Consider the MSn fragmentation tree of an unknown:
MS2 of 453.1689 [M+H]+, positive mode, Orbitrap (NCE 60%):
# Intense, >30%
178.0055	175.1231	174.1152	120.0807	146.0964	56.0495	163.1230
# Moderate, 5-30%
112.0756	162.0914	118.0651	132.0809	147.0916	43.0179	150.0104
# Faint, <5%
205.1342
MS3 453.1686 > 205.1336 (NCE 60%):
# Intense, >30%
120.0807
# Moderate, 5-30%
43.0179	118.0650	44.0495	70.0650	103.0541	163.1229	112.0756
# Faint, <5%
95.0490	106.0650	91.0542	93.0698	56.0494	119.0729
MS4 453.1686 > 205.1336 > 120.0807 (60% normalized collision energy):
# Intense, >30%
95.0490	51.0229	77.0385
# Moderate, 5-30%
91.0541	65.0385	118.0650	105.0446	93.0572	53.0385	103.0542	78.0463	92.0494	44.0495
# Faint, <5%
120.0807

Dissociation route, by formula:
C24H26ClN4O3+ -(C12H9ClN2O2)-> C12H17N2O+ -(C4H7NO)-> C8H10N+
{"formula": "C24H25ClN4O3", "smiles": "CC(=O)N1CCN(c2ccccc2CNC(=O)c2c(-c3ccccc3Cl)noc2C)CC1"}
